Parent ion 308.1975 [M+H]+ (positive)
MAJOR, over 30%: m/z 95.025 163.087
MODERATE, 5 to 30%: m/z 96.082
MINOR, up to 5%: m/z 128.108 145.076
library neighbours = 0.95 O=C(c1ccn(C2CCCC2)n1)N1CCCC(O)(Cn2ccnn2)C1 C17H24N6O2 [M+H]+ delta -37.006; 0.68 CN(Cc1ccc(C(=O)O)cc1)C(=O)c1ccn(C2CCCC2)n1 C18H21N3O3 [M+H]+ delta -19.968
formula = C16H25N3O3
smiles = COCC1(O)CCN(C(=O)c2ccn(C3CCCC3)n2)CC1
instrument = Bruker timsTOF Pro 2
collision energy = 40 eV
ccs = 176.8
